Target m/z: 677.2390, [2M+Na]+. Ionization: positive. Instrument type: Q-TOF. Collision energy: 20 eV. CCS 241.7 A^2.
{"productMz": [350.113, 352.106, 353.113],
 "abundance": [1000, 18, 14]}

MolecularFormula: C14H21N3O4S. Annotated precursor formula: C28H42N6NaO8S2+.
